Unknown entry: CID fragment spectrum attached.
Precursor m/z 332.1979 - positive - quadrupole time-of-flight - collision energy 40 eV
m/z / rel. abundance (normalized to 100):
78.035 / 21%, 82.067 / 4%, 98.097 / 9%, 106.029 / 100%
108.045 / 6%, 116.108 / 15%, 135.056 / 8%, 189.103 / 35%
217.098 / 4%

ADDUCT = [M+H]+
NEUTRAL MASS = 331.1896
PRECURSOR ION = C18H26N3O3+
FORMULA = C18H25N3O3
RDBE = 8
SMILES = CC1CN(C(=O)C2CCN(C(=O)c3cccnc3)CC2)CC(C)O1
NAME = 2,6-dimethyl-4-[1-(pyridine-3-carbonyl)piperidine-4-carbonyl]morpholine
